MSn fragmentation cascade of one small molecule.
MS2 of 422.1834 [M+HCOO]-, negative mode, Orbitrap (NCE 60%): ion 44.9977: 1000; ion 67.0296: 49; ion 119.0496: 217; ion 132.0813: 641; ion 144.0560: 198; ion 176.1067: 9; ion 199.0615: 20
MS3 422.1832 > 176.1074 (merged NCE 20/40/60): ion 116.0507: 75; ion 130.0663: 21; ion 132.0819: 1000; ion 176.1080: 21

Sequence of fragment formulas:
C22H24N5O4- -(C11H10N4O3)-> C11H14NO-
1. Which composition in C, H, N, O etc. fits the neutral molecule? C21H23N5O2
2. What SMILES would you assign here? CC1CN(C(=O)NCc2ccc(-n3ccnc3)nc2)CC(c2ccccc2)O1
